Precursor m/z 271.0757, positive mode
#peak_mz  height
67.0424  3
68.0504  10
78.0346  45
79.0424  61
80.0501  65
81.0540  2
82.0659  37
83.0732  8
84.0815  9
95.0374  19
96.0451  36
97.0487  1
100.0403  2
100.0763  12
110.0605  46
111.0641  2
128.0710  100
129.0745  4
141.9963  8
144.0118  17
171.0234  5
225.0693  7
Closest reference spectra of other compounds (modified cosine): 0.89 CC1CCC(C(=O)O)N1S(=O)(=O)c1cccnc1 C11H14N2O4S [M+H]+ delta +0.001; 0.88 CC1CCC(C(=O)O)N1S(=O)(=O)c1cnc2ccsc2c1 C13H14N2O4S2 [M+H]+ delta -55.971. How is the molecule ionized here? [M+H]+. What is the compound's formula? C11H14N2O4S. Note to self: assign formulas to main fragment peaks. 128.0710 C6H10NO2+; 110.0605 C6H8NO+; 80.0501 C5H6N+; 79.0424 C5H5N+; 78.0346 C5H4N+. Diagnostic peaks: 84.0815 = tetrahydropyridinium (piperidine type). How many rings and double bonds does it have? 6. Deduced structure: O=C(O)C1CCCN(S(=O)(=O)c2cccnc2)C1. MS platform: Bruker timsTOF Pro 2. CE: 40 eV. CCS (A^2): 157.0.
